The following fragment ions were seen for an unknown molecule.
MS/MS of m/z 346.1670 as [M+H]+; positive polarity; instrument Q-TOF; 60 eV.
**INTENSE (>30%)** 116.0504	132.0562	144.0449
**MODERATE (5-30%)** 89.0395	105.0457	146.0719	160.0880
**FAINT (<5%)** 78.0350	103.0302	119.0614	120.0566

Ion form [M+H]+; neutral M computed as 346.1670 - 1.0073 = 345.1597.
How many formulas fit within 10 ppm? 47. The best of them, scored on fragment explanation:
C17H20FN5O2 -1.1 ppm, 100%
C20H19N5O +2.2 ppm, 100%
C15H19F4N5 +6.0 ppm, 100%
Spectrum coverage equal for C20H19N5O and C15H19F4N5. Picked C20H19N5O, +2.2 ppm, RDBE 14.
Assign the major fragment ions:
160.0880 C9H10N3+, loss of C11H10N2O
146.0719 C8H8N3+, loss of C12H12N2O
144.0449 C9H6NO+, loss of C11H14N4
132.0562 C7H6N3+, loss of C13H14N2O
116.0504 C8H6N+, loss of C12H14N4O
Fragment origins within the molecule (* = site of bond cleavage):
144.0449 *C(=O)c1c[nH]c2ccccc12
116.0504 *c1c[nH]c2ccccc12
Result: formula C20H19N5O, SMILES N#Cc1cccnc1N1CCCN(C(=O)c2c[nH]c3ccccc23)CC1
